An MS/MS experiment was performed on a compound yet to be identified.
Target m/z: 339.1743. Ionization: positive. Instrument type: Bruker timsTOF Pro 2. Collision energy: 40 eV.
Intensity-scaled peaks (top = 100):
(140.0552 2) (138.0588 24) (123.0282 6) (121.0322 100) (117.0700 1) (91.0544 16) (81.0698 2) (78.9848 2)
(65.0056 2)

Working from [M+H]+: M = 339.1743 - 1.0073 = 338.1670 Da.
Formula: C17H26N2O3S, +1.8 ppm, RDBE 6 (one of 43 candidates at 10 ppm).
Observed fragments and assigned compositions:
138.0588 C4H12NO2S+, loss of C13H15NO
121.0322 C4H9O2S+, loss of C13H18N2O
91.0544 C7H7+, loss of C10H20N2O3S; benzyl/tropylium
Bond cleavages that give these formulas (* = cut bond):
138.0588 *NCCCS(C)(=O)=O
121.0322 *CCCS(C)(=O)=O
91.0544 *Cc1ccccc1
Best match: CS(=O)(=O)CCCNC(=O)NC1CCCC1Cc1ccccc1 [C17H26N2O3S]
